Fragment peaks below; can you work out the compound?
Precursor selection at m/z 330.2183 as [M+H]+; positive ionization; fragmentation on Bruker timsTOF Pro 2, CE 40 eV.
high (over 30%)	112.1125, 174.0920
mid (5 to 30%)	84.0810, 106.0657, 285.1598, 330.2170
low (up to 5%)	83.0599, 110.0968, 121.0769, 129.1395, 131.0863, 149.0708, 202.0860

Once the [M+H]+ adduct is accounted for, M = 330.2183 - 1.0073 = 329.2110 Da.
formula_candidates=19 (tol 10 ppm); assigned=C19H27N3O2; error=+2.1 ppm; rdbe=8
Fragment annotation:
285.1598 C17H21N2O2+, loss of dimethylamine or ethylamine (C2H7N)
202.0860 C12H12NO2+, loss of C7H16N2
174.0920 C11H12NO+, loss of C8H16N2O
112.1125 C7H14N+, loss of C12H14N2O2
110.0968 C7H12N+, loss of C12H16N2O2
106.0657 C7H8N+, loss of C12H20N2O2
84.0810 C5H10N+, loss of C14H18N2O2; tetrahydropyridinium (piperidine type)
Compound: N-(1-ethylpiperidin-4-yl)-2-[4-(2-oxopyrrolidin-1-yl)phenyl]acetamide. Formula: C19H27N3O2. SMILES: CCN1CCC(NC(=O)Cc2ccc(N3CCCC3=O)cc2)CC1.
